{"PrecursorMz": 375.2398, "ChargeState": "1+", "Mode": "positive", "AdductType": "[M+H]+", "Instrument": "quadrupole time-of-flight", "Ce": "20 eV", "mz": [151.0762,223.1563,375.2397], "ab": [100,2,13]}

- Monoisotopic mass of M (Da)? 374.2318
- Precursor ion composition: C20H31N4O3+
- Key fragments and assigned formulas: 151.0762 C9H11O2+
- What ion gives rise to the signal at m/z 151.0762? C9H11O2+
- Lost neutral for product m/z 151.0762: C11H20N4O
- What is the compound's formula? C20H30N4O3
- Equivalents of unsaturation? 8
- Please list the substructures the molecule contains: methoxy; tertiary amine; benzene ring; piperazine
- What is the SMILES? COc1ccc(CN2CCN(Cc3noc(C(C)(C)C)n3)CC2)cc1OC
